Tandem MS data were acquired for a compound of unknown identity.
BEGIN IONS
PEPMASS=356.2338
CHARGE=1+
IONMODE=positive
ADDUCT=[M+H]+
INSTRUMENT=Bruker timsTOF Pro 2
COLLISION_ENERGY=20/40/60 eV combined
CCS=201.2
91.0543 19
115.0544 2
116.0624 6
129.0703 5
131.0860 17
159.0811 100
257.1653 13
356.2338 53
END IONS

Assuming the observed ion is [M+H]+, M is 356.2338 - 1.0073 = 355.2265 Da.
Candidate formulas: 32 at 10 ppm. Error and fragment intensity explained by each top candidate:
C12H31FN7O2P +1.2 ppm, 76%
C21H29N3O2 +1.5 ppm, 100%
C16H30ClN7 +3.9 ppm, 95%
C14H26FN9O +5.9 ppm, 100%
Tie-break: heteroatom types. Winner C21H29N3O2 (+1.5 ppm, RDBE 9); runner-up C14H26FN9O needs more element kinds.
Candidate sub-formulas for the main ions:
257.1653 C16H21N2O+, loss of C5H9NO
159.0811 C11H11O+, loss of C10H19N3O
131.0860 C10H11+, loss of C11H19N3O2
129.0703 C10H9+, loss of C11H21N3O2
116.0624 C9H8+, loss of C12H22N3O2
91.0543 C7H7+, loss of C14H23N3O2; benzyl/tropylium
Parts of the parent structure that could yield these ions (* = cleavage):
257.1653 *CN1CCN(C(=O)c2ccc3c(c2)CCCC3)CC1
159.0811 *C(=O)c1ccc2c(c1)CCCC2
131.0860 *c1ccc2c(c1)CCCC2
129.0703 *c1ccc2c(c1)CCCC2
Result: 1-(pyrrolidin-1-yl)-2-[4-(5,6,7,8-tetrahydronaphthalene-2-carbonyl)piperazin-1-yl]ethan-1-one | C21H29N3O2 | O=C(CN1CCN(C(=O)c2ccc3c(c2)CCCC3)CC1)N1CCCC1
